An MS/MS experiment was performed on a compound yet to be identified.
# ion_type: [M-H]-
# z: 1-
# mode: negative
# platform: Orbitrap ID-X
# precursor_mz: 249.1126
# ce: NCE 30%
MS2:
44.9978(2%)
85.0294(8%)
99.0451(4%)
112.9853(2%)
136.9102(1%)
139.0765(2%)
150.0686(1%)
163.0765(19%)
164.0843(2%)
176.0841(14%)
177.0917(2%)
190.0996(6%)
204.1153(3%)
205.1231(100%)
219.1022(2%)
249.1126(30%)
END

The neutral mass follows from [M-H]- as 249.1126 + 1.0073 = 250.1199 Da.
Entry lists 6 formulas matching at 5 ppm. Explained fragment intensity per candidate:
C9H19ClN4O2 +0.9 ppm, 98%
C8H19N4O3P +1.6 ppm, 98%
C14H18O4 -2.5 ppm, 98%
Equal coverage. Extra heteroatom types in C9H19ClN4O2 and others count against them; C14H18O4 stands (-2.5 ppm, RDBE 6).
Annotated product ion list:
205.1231 C13H17O2-, loss of carbon dioxide (CO2)
204.1153 C13H16O2-, loss of CHO2
190.0996 C12H14O2-, loss of C2H3O2
176.0841 C11H12O2-, loss of C3H5O2
163.0765 C10H11O2-, loss of C4H6O2
99.0451 C5H7O2-, loss of C9H10O2
85.0294 C4H5O2-, loss of C10H12O2
Bond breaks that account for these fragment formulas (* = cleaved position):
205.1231 *C1(C)CCc2c(C)c(O)c(C)c(C)c2O1
204.1153 *C1(C)CCc2c(C)c(O)c(C)c(C)c2O1
176.0841 *CCc1c(C)c(O)c(C)c(C)c1O*
163.0765 *Cc1c(C)c(O)c(C)c(C)c1O*
Can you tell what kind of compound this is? Organoheterocyclic compounds > Benzopyrans > 1-benzopyrans
This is Trolox (C14H18O4): Cc1c(C)c2c(c(C)c1O)CCC(C)(C(=O)O)O2
